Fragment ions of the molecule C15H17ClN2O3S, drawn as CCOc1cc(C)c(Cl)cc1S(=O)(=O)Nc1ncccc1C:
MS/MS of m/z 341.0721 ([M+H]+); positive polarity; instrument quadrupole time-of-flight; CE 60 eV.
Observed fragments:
strong (>30%): 77.039 80.050 81.057 97.011 107.061 108.068 112.008
medium (5-30%): 91.042 92.049 99.000 107.049 113.015 126.014 160.982
